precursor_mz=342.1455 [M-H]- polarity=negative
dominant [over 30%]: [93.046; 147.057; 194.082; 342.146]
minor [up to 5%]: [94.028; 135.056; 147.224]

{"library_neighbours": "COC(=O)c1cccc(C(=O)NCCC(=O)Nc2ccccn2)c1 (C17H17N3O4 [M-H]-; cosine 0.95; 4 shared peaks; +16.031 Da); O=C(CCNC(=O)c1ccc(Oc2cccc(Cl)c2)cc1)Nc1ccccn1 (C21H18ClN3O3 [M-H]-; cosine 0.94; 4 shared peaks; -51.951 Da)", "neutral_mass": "343.1532", "formula": "C18H21N3O4", "fragments": "194.082 C10H12NO3-, 147.057 C8H7N2O-, 93.046 C5H5N2-", "smiles": "COc1cc(C(=O)NCCC(=O)Nc2ccccn2)cc(OC)c1C", "name": "3-[(3,5-dimethoxy-4-methylphenyl)formamido]-N-(pyridin-2-yl)propanamide", "instrument": "Bruker timsTOF Pro 2", "collision_energy": "20 eV", "ccs": "195.5"}
